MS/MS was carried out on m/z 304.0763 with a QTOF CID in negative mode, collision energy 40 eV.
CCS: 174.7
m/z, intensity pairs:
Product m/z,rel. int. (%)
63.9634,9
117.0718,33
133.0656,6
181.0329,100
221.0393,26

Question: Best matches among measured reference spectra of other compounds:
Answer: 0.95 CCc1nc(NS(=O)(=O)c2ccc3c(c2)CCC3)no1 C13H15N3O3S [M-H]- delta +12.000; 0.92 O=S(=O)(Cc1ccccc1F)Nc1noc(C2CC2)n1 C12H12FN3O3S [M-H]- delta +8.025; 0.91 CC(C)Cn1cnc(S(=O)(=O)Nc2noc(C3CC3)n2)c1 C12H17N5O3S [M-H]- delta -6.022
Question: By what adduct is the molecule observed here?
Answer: [M-H]-
Question: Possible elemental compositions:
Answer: C12H9F2N7O (-0.3 ppm), C14H15N3O3S (+0.5 ppm), C16H16ClNO3 (+5.6 ppm), C11H14ClF2N5O (-6.3 ppm), C14H12FN3O4 (+7.8 ppm); 53 CHNOPSFCl formulas within 10 ppm
Question: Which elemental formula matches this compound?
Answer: C14H15N3O3S
Question: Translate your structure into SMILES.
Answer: O=S(=O)(Nc1noc(C2CC2)n1)c1ccc2c(c1)CCC2
